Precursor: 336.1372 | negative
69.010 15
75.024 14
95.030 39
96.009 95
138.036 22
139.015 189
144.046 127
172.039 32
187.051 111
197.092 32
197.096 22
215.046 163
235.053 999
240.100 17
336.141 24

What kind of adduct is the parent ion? [M-H]-
Determine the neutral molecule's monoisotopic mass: 337.1438
Identify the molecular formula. C16H20FN3O4
Assigned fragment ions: 235.053 C11H8FN2O3-, 215.046 C11H7N2O3-, 139.015 C5H3N2O3-
Substructures: amide; benzene ring; aryl fluoride
Which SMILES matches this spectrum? CCOC1CN(C(=O)C(CC(N)=O)NC(=O)c2ccccc2F)C1
Instrument: Bruker timsTOF Pro 2
CE: stepped 20/40/60 eV
Collision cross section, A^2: 181.4
